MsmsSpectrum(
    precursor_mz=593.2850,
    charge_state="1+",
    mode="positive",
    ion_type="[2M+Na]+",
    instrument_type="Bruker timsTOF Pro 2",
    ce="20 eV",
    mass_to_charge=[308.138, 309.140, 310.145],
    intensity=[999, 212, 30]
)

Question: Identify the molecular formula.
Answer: C16H19N3O2
Question: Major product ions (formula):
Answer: 308.138 C16H19N3NaO2+
